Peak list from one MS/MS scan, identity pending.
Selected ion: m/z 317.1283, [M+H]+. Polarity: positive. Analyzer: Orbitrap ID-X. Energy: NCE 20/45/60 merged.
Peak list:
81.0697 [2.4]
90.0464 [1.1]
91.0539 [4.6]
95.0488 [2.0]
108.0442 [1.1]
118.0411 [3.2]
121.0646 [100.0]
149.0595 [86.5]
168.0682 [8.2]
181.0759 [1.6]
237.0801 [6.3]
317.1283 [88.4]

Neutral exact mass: 316.1212. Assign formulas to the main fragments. 168.0682 C11H8N2+; 149.0595 C9H9O2+; 121.0646 C8H9O+; 118.0411 C8H6O+; 91.0539 C7H7+. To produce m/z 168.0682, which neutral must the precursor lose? C9H9O2. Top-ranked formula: C20H16N2O2. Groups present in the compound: ester; benzene ring; imidazole. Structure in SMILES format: CC(=O)Oc1ccc(Cn2cnc3cc4ccccc4cc32)cc1.
